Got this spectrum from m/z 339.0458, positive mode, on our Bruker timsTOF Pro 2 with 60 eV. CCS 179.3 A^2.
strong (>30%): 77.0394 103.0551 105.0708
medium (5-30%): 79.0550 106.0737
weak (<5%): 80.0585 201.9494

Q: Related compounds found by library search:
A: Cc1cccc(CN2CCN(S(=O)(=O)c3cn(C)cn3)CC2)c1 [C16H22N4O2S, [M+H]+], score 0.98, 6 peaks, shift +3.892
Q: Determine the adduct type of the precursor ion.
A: [M+H]+
Q: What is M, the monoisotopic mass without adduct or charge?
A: 338.0380
Q: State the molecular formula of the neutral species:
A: C16H15ClO4S
Q: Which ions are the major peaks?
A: 105.0708 C8H9+, 103.0551 C8H7+, 79.0550 C6H7+, 77.0394 C6H5+
Q: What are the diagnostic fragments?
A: 77.0394 = phenyl
Q: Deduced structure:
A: O=S(=O)(CCc1ccccc1)c1cc2c(cc1Cl)OCCO2
Q: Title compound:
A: 6-chloro-7-(2-phenylethanesulfonyl)-2,3-dihydro-1,4-benzodioxine
